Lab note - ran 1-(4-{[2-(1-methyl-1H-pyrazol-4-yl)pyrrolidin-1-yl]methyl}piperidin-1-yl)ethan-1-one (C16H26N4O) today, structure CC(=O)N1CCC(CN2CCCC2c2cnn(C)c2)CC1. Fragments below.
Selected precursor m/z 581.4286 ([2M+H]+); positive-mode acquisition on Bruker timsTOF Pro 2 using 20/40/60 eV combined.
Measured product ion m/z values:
98.097 | 5% = C6H12N+ / 135.092 | 17% = C8H11N2+ / 137.108 | 5% = C8H13N2+ / 140.108 | 4% = C8H14NO+ / 209.165 | 3% = C12H21N2O+ / 291.219 | 100% = C16H27N4O+
CCS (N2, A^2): 229.3
